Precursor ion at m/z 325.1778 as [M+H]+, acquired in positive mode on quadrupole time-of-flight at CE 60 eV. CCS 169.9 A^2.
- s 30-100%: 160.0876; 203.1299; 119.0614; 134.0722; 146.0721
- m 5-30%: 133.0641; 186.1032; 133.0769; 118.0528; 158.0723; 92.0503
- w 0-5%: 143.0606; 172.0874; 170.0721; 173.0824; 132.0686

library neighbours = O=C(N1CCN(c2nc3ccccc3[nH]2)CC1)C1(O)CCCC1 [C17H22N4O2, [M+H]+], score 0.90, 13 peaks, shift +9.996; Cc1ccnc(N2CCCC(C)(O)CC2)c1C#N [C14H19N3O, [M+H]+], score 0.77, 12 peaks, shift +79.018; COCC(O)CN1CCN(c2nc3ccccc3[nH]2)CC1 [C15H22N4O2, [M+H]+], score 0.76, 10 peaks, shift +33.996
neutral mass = 324.1699
candidate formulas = C19H23F3O (+1.3 ppm), C17H20N6O (+2.0 ppm), C12H20F4N6 (+6.1 ppm), C13H26ClFN4O2 (-7.1 ppm), C15H30Cl2N2O (-9.2 ppm); 35 CHNOPSFCl formulas within 10 ppm
formula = C17H20N6O
fragments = 203.1299 C11H15N4+, 160.0876 C9H10N3+, 146.0721 C8H8N3+, 134.0722 C7H8N3+, 119.0614 C7H7N2+
smiles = O=C(CCn1cccn1)N1CCN(c2nc3ccccc3[nH]2)CC1
name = 1-[4-(1H-1,3-benzodiazol-2-yl)piperazin-1-yl]-3-(1H-pyrazol-1-yl)propan-1-one
